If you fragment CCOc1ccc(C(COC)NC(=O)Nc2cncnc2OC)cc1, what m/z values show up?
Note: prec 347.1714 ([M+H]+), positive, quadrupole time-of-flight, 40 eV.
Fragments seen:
{91.055 | 25 (C7H7+) / 98.072 | 5 (C4H8N3+) / 99.056 | 8 (C4H7N2O+) / 111.019 | 17 / 119.050 | 10 (C8H7O+) / 119.086 | 4 (C9H11+) / 121.065 | 3 (C8H9O+) / 126.067 | 100 (C5H8N3O+) / 147.081 | 8 (C10H11O+) / 152.046 | 83 (C6H6N3O2+) / 179.107 | 3 (C11H15O2+)}
